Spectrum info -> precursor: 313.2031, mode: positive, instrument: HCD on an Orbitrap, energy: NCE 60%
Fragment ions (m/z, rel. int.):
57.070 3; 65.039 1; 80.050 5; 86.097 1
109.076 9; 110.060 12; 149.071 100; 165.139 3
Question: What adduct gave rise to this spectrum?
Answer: [M+H]+
Question: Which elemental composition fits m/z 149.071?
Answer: C8H9N2O+
Question: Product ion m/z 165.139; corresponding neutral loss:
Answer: C8H8N2O
Question: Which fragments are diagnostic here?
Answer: 57.070 = butyl cation
Question: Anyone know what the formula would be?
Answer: C18H24N4O
Question: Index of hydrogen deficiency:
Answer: 9
Question: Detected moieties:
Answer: urea, pyridine
Question: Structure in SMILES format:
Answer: Cc1cc(NC(=O)N(Cc2ccccn2)CC(C)C)cc(C)n1
